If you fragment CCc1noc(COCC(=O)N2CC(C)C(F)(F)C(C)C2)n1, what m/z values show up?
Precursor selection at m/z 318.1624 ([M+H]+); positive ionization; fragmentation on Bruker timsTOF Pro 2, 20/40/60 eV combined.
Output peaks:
STRONG, over 30%	318.163 [C14H22F2N3O3+]	162.109 [C8H14F2N+]	169.062 [C7H9N2O3+]	141.067	148.094 [C7H12F2N+]	220.115 [C10H16F2NO2+]
MEDIUM, 5 to 30%	111.056	83.061 [C4H7N2+]	298.157 [C14H21FN3O3+]	142.103 [C8H13FN+]	190.105 [C9H14F2NO+]	128.087 [C7H11FN+]
Collision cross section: 172.0
